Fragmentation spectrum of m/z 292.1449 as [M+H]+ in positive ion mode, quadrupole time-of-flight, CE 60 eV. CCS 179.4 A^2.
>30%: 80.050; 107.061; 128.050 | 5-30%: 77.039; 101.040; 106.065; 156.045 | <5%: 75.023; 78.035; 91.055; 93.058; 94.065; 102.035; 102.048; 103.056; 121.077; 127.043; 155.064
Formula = C18H17N3O
Smiles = c1c(C(=O)NC(CC)c2ccncc2)ccc2ncccc12
